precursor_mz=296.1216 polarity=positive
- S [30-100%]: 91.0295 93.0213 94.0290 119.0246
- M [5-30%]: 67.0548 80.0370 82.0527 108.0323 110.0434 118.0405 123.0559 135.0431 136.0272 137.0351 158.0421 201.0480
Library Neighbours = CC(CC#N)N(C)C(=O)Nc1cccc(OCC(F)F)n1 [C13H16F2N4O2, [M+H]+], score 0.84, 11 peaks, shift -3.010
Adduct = [M+H]+
Candidate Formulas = C9H18F5N3S (+0.6 ppm), C14H15F2N3O2 (+3.7 ppm), C19H18ClN (+5.2 ppm); 30 CHNOPSFCl formulas within 10 ppm
Formula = C14H15F2N3O2
Fragments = 201.0480 C8H7F2N2O2+, 158.0421 C7H6F2NO+, 137.0351 C6H5N2O2+, 136.0272 C6H4N2O2+, 108.0323 C5H4N2O+, 94.0290 C5H4NO+, 93.0213 C5H3NO+, 91.0295 C5H3N2+
Smiles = N#CC1(C(=O)Nc2cccc(OCC(F)F)n2)CCCC1
Name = 1-cyano-N-[6-(2,2-difluoroethoxy)pyridin-2-yl]cyclopentane-1-carboxamide
Instrument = Bruker timsTOF Pro 2
Collision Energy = 60 eV
Ccs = 170.2
